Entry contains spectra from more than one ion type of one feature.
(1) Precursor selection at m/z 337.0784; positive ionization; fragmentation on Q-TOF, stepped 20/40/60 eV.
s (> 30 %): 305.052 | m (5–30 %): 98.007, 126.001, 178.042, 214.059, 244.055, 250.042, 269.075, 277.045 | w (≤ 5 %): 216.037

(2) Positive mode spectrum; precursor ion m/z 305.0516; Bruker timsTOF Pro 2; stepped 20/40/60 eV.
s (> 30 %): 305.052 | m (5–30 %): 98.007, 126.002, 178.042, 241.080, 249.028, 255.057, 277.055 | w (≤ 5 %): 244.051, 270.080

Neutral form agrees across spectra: 336.0711 from 337.0784 as [M+H]+, 336.0705 from 305.0516 as [M+H-CH3OH]+.
Determine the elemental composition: C16H17ClN2O2S
Main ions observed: from the [M+H-CH3OH]+ precursor, 277.055 C14H14ClN2S+; 255.057 C14H11N2OS+; 241.080 C14H13N2S+; 178.042 C10H9ClN+; 126.002 C5H4NOS+
Structure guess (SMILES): COCc1ncsc1C(=O)N1CCCc2cc(Cl)cc(C)c21
